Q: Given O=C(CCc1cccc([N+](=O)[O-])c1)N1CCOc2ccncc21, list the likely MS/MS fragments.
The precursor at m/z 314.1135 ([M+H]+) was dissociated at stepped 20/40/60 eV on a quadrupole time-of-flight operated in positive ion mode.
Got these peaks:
MZ = [70.029,94.030,95.037,104.062,108.069,109.053,109.077,111.056,119.061,121.040,135.056,136.064,137.072,239.118,314.114];
intensity = [7,3,8,2,2,3,4,3,5,3,11,6,61,6,100];
